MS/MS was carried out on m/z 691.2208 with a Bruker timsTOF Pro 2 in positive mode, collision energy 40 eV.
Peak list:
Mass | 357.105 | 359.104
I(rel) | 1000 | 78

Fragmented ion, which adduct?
[2M+Na]+
Elemental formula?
C17H19FN2O2S
